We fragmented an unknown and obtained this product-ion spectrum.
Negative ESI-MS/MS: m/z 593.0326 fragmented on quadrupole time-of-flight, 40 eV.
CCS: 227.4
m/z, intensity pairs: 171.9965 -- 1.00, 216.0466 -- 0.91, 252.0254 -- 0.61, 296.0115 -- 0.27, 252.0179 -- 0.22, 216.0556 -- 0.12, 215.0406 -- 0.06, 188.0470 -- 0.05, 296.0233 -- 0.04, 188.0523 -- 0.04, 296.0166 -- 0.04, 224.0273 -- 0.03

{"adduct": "[2M-H]-", "fragments": "216.0466 C12H7FNO2-", "formula": "C13H9ClFNO4", "rdbe": "9", "name": "5-{[(2-chloro-3-fluorophenyl)formamido]methyl}furan-2-carboxylic acid", "smiles": "O=C(O)c1ccc(CNC(=O)c2cccc(F)c2Cl)o1"}
